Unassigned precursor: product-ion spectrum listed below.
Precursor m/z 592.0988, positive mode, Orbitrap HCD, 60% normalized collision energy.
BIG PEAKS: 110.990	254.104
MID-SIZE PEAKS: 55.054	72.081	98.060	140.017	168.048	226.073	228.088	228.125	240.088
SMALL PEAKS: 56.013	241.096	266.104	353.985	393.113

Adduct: [M+H]+
Formula: C23H26IN7O2S
Class: Benzenoids > Benzene and substituted derivatives > N-phenylureas
Groups: amide, aniline nitrogen, urea, benzene ring, pyrrolidine, thiophene, pyrimidine
Smiles: O=C(NCCCNc1nc(Nc2cccc(NC(=O)N3CCCC3)c2)ncc1I)c1cccs1
